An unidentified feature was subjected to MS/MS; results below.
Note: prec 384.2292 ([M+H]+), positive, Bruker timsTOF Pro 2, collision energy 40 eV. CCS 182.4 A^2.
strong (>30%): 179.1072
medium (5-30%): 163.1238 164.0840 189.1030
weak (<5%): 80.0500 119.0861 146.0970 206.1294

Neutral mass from [M+H]+: 384.2292 - 1.0073 = 383.2219 Da.
Tolerance 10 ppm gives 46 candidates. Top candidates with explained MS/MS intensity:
C19H30FN3O4 -0.3 ppm, 100%
C22H29N3O3 +2.7 ppm, 100%
C17H30ClN7O +4.9 ppm, 100%
Tie-break: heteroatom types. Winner C22H29N3O3 (+2.7 ppm, RDBE 10); runner-up C19H30FN3O4 needs more element kinds.
Sub-formulas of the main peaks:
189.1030 C11H13N2O+, loss of C11H17NO2
179.1072 C11H15O2+, loss of C11H15N3O
163.1238 C10H15N2+, loss of C12H15NO3
146.0970 C10H12N+, loss of C12H18N2O3
Substructure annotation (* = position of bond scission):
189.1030 *C(=O)N1CCC(c2ccncc2)CC1
179.1072 *C(C)c1ccc(OC)c(OC)c1C
163.1238 *N1CCC(c2ccncc2)CC1
146.0970 *CCC(CC*)c1ccncc1
The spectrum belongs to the C22H29N3O3 compound COc1ccc(C(C)NC(=O)N2CCC(c3ccncc3)CC2)c(C)c1OC.
